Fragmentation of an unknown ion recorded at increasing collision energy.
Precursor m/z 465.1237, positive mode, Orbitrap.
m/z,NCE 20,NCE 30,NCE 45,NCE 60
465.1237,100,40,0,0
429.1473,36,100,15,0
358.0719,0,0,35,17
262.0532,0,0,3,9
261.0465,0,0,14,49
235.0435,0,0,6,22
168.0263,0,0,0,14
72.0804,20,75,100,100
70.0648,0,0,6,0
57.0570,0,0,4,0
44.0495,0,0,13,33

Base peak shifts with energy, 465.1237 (C18H19ClF5N6O+) first, then 72.0804 (C4H10N+) at the top of the ramp.
Question: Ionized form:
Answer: [M+H]+
Question: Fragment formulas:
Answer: 429.1473 C18H18F5N6O+; 358.0719 C14H9F5N5O+; 72.0804 C4H10N+; 44.0495 C2H6N+
Question: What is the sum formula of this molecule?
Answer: C18H18ClF5N6O
Question: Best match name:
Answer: Cevipabulin
Question: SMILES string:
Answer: CNCCCOc1cc(F)c(-c2c(Cl)nc3ncnn3c2NC(C)C(F)(F)F)c(F)c1
